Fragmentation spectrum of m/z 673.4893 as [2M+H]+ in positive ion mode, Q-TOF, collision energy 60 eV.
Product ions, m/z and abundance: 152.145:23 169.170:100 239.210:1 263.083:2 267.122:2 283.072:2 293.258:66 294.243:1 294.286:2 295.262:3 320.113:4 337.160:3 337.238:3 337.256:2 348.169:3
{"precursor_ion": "C38H65N4O6+", "formula": "C19H32N2O3", "groups": "carboxylic acid; amide; tertiary amine; piperidine", "smiles": "O=C(O)C1(C(=O)NCC2CCN(CC3CC3)CC2)CCCCCC1"}
